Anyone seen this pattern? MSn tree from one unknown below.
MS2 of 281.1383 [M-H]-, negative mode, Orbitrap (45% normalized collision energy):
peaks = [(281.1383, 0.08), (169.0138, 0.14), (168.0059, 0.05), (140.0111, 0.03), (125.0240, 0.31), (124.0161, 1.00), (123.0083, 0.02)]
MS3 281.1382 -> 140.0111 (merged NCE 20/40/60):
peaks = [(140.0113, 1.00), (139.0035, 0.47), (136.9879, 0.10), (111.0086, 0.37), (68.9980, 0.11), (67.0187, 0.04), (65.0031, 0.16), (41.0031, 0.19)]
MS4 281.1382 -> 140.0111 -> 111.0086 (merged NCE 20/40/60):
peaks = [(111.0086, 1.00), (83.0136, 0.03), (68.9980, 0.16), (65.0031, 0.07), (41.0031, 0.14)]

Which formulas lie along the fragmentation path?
C15H21O5- -(C9H17O)-> C6H4O4- -(CHO)-> C5H3O3-
Q: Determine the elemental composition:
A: C15H22O5
Q: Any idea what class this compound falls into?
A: Benzenoids > Benzene and substituted derivatives > Benzoic acids and derivatives
Q: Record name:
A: Octyl gallate
Q: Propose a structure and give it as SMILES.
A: CCCCCCCCOC(=O)c1cc(O)c(O)c(O)c1
